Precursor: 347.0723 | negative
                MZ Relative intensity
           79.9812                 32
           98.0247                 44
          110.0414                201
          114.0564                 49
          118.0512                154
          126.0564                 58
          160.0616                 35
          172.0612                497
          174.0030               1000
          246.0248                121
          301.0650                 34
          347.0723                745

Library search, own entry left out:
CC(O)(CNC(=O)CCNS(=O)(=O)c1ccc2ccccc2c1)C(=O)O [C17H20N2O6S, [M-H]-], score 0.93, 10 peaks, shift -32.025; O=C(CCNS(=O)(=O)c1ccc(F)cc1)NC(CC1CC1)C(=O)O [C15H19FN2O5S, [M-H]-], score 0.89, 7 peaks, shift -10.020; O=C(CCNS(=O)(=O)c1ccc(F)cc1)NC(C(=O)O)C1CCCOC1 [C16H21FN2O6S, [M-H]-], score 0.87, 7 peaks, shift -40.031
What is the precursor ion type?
[M-H]-
Neutral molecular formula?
C13H17FN2O6S
State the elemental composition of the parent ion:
C13H16FN2O6S-
Which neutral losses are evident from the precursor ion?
CH2O2 (formic acid (or H2O + CO)) to 301.0650
Suggested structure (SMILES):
CC(O)(CNC(=O)CCNS(=O)(=O)c1ccc(F)cc1)C(=O)O
Compound:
3-[3-(4-fluorobenzenesulfonamido)propanamido]-2-hydroxy-2-methylpropanoic acid
Instrument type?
Bruker timsTOF Pro 2
Collision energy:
20/40/60 eV combined
CCS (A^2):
169.6
